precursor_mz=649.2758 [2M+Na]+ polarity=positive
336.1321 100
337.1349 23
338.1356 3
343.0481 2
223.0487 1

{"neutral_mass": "313.1426", "formula": "C17H19N3O3", "precursor_ion": "C34H38N6NaO6+", "rdbe": "10", "smiles": "o1cc(CNC(=O)N2C3CCC2COC3)nc1-c1ccccc1", "instrument": "Bruker timsTOF Pro 2", "collision_energy": "40 eV", "ccs": "243.6"}
